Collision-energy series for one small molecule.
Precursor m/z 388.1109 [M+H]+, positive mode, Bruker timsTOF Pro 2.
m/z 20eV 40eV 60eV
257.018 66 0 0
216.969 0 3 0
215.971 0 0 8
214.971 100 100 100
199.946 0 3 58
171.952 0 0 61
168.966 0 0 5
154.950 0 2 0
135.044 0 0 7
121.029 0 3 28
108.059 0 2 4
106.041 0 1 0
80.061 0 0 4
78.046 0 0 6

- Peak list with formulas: 257.018 C11H14BrO2+; 214.971 C8H8BrO2+; 199.946 C7H5BrO2+; 171.952 C6H5BrO+
- Give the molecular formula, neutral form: C17H26BrNO4
- Propose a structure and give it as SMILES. CCCOc1c(Br)cc(CNCC2(O)CCOCC2)cc1OC
